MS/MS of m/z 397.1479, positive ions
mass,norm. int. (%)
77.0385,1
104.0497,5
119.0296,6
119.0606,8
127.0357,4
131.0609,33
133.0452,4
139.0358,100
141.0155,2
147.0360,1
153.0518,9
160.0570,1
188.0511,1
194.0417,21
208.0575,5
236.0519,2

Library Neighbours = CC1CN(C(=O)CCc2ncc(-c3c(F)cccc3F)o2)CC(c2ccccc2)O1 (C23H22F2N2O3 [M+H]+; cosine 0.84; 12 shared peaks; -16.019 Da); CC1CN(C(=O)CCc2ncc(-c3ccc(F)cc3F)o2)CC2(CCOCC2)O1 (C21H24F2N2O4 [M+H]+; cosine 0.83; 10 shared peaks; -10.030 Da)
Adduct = [M+H]+
Formula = C21H18F2N4O2
Smiles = CN(Cc1nc2ccccc2[nH]1)C(=O)CCc1ncc(-c2c(F)cccc2F)o1
Instrument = Bruker timsTOF Pro 2
Collision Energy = 60 eV
Ccs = 191.9
